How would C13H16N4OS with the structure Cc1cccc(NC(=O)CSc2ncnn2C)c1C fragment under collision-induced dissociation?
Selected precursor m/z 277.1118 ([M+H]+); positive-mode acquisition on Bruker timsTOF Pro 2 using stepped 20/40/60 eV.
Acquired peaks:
over 30%	156.023 [C5H6N3OS+], 128.028 [C4H6N3S+], 84.056 [C3H6N3+]
5 to 30%	277.112 [C13H17N4OS+], 259.101 [C13H15N4S+], 132.081 [C9H10N+], 145.089 [C10H11N+], 160.076 [C10H10NO+], 105.070 [C8H9+], 144.081 [C10H10N+], 134.097 [C9H12N+], 117.058 [C8H7N+]
up to 5%	158.019, 130.066 [C9H8N+], 91.055 [C7H7+]
